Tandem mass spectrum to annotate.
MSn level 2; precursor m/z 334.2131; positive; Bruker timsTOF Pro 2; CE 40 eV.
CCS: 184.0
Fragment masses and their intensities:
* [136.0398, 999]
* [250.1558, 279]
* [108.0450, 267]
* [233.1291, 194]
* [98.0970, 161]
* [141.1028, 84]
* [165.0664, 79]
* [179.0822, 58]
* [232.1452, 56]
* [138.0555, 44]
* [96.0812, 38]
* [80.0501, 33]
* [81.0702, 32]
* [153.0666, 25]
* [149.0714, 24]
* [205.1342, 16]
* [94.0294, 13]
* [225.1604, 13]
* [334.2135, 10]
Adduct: [M+H]+
Formula: C18H27N3O3
Smiles: C1CC1c1ocnc1C(=O)N1CCCC(CNC(=O)C(C)(C)C)C1
Name: N-{[1-(5-cyclopropyl-1,3-oxazole-4-carbonyl)piperidin-3-yl]methyl}-2,2-dimethylpropanamide
